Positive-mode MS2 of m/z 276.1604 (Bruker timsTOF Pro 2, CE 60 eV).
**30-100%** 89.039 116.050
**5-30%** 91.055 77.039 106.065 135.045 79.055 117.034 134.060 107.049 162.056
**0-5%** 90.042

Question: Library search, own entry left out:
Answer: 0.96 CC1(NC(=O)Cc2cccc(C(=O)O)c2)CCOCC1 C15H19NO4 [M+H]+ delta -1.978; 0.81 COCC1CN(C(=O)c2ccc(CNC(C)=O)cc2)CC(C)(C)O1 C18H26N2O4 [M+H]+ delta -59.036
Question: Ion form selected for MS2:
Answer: [M+H]+
Question: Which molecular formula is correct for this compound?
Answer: C16H21NO3
Question: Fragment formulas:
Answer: 116.050 C8H6N+, 91.055 C7H7+, 89.039 C7H5+
Question: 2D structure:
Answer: O=C(Cc1cccc(C(=O)O)c1)NCC1CCCCC1
